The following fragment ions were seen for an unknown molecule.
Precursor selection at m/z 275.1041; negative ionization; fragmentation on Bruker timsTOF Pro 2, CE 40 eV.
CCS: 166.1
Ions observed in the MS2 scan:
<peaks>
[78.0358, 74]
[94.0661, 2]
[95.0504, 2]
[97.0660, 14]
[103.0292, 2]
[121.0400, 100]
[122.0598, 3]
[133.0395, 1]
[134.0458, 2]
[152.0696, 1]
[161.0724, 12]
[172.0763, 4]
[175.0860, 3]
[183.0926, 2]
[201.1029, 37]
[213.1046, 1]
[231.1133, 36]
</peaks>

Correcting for [M-H]-, the parent compound comes out at 275.1041 + 1.0073 = 276.1114 Da.
With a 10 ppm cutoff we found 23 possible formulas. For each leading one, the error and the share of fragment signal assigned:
C14H16N2O4 +1.3 ppm, 100%
C11H17FN2O5 -2.8 ppm, 93%
C9H17ClN6O2 +4.4 ppm, 92%
C8H17N6O3P +5.1 ppm, 100%
C12H13FN6O -7.6 ppm, 88%
Tied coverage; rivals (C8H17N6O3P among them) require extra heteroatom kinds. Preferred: C14H16N2O4, +1.3 ppm, RDBE 8.
With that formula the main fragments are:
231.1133 C13H15N2O2-, loss of carbon dioxide (CO2)
201.1029 C12H13N2O-, loss of C2H2O3
172.0763 C11H10NO-, loss of C3H5NO3
161.0724 C9H9N2O-, loss of C5H6O3
121.0400 C6H5N2O-, loss of C8H10O3
97.0660 C6H9O-, loss of C8H6N2O3
78.0358 C5H4N-, loss of C9H11NO4
Confirmed: O=C(c1cccnc1)N1CC2COCCC2(C(=O)O)C1 (C14H16N2O4).
